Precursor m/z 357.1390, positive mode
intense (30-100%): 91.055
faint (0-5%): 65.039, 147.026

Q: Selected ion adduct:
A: [M+H]+
Q: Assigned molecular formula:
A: C18H20N4O2S
Q: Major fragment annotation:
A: 91.055 C7H7+
Q: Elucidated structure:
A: n1nc(NS(=O)(=O)c2ccccc2C(C)C)cn1Cc1ccccc1
Q: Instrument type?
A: Bruker timsTOF Pro 2
Q: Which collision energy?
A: 60 eV
Q: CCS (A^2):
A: 268.8
